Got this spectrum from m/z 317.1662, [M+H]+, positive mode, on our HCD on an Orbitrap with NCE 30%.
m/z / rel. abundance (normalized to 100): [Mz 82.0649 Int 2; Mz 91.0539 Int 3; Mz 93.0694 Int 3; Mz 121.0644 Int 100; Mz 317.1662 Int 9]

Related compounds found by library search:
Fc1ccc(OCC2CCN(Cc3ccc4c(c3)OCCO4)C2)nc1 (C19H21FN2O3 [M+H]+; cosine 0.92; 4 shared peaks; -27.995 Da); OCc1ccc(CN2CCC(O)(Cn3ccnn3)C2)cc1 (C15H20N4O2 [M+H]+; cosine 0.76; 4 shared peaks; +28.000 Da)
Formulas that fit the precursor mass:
C18H21FN2O2 (+0.7 ppm), C8H19F3N8O2 (+2.0 ppm), C15H25ClF4 (+2.6 ppm); 17 CHNOPSFCl formulas within 5 ppm
Elemental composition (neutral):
C18H21FN2O2
Annotated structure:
c1ccc(CN2CCC(COc3ccc(F)cn3)C2)c(OC)c1
